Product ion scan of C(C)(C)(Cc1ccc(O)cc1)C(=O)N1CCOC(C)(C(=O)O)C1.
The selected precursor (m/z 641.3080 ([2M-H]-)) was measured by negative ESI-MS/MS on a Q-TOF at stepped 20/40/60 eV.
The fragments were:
major (> 30 %):
320.1516 [C17H22NO5-]
moderate (5–30 %):
144.0662 [C6H10NO3-] 218.1186 [C13H16NO2-]
minor (≤ 5 %):
214.1083 [C10H16NO4-]
